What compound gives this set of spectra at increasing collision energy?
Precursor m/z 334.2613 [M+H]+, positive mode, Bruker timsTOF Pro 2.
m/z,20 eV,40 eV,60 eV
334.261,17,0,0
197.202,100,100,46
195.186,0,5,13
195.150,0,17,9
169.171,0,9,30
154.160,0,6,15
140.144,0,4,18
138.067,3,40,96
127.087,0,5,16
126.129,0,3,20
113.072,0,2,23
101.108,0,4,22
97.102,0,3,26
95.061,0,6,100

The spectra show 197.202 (C12H25N2+) as the strongest signal at low energy, with 95.061 (C5H7N2+) taking its place at high energy.
Fragments	197.202 C12H25N2+, 195.186 C12H23N2+, 195.150 C11H19N2O+, 169.171 C10H21N2+, 154.160 C10H20N+, 140.144 C9H18N+, 138.067 C6H8N3O+, 127.087 C6H11N2O+
Formula	C18H31N5O
Smiles	O=C(NCCn1cccn1)N1CCCN(CC2CCCCC2)CC1
Name	4-(cyclohexylmethyl)-N-[2-(1H-pyrazol-1-yl)ethyl]-1,4-diazepane-1-carboxamide
